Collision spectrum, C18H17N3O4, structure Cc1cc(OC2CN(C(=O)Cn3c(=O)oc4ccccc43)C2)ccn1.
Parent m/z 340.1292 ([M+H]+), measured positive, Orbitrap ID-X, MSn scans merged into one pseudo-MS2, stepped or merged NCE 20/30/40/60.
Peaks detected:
Large: 51.0229; 77.0385; 95.0490; 110.0599; 148.0391; 340.1288. Medium: 104.0493; 105.0446.
